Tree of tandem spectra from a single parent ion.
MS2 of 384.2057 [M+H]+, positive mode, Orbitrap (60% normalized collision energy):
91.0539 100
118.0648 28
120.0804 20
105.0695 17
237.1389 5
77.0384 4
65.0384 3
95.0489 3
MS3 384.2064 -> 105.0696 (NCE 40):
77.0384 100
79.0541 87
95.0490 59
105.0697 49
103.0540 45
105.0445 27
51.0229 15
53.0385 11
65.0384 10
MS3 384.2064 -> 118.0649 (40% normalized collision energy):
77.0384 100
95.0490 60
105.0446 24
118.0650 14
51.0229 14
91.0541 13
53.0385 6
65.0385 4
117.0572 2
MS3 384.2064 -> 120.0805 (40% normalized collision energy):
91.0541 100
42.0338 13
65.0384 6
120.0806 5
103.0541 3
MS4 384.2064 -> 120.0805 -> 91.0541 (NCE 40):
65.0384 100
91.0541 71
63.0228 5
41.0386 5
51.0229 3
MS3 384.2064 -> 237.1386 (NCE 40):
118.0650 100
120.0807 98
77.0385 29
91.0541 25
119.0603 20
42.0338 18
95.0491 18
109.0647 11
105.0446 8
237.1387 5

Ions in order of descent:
C25H26N3O+ -(C17H17N3O)-> C8H9+
C25H26N3O+ -(C17H18N2O)-> C8H8N+
C25H26N3O+ -(C17H16N2O)-> C8H10N+ -(CH3N)-> C7H7+
C25H26N3O+ -(C9H9NO)-> C16H17N2+
1. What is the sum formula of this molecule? C25H25N3O
2. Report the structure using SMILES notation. CC(=NN1C(=O)CN(Cc2ccccc2)C1c1ccc(C)cc1)c1ccccc1
